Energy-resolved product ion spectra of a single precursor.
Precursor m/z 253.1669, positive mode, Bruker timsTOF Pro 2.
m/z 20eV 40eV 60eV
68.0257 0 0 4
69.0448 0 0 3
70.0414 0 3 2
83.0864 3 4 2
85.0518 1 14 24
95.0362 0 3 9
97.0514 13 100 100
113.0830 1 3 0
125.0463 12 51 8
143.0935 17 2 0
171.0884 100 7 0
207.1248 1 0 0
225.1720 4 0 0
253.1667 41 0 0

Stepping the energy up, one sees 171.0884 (C6H11N4O2+) lose its lead to 97.0514 (C3H5N4+).
State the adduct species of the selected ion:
[M+H]+
Top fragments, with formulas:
171.0884 C6H11N4O2+; 143.0935 C5H11N4O+; 125.0463 C4H5N4O+; 97.0514 C3H5N4+; 85.0518 C2H5N4+
Top-ranked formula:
C12H20N4O2
Propose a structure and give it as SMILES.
CCOCC(=O)Nc1ncn(C2CCCCC2)n1
